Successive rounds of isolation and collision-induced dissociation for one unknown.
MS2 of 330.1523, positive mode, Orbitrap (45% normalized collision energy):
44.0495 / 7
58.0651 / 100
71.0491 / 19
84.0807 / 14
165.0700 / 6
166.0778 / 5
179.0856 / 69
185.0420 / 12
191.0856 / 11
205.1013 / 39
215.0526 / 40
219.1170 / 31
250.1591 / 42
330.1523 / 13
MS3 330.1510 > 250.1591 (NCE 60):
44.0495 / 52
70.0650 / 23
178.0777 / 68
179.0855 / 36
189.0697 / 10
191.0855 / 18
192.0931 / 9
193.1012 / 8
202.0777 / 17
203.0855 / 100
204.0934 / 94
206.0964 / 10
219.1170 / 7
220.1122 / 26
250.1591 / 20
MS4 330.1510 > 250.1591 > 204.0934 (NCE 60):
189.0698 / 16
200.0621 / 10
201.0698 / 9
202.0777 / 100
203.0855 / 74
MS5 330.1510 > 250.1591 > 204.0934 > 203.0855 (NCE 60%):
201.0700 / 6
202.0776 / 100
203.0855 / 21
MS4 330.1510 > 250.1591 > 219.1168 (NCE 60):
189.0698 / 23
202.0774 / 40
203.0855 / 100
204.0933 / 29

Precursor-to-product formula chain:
C19H24NO2S+ -(CH4O2S)-> C18H20N+ -(C2H8N)-> C16H12+ -(H)-> C16H11+
C19H24NO2S+ -(CH4O2S)-> C18H20N+ -(CH5N)-> C17H15+
{"adduct": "[M+H]+", "formula": "C19H23NO2S", "smiles": "CN(C)CCCC1c2ccccc2-c2ccccc2CS1(=O)=O"}
